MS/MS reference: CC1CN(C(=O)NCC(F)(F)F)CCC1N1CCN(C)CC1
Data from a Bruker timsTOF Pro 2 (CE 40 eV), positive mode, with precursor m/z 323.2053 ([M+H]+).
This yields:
{"masses": [70.0664, 81.0709, 98.0973, 101.1081, 113.1085, 223.1060], "heights": [26, 34, 999, 129, 31, 73], "assignment": ["C4H8N+", "C6H9+", "C6H12N+", "C5H13N2+", "C6H13N2+", "C9H14F3N2O+"]}
